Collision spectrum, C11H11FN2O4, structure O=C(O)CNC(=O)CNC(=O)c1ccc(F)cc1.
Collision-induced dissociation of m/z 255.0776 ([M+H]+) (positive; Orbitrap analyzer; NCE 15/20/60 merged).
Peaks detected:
# Ion m/z	Abundance
76.0391	3.7
94.0648	3.3
95.0289	2.2
113.0393	21.1
123.0237	100.0
123.0345	26.1
152.0504	26.4
180.0455	74.0
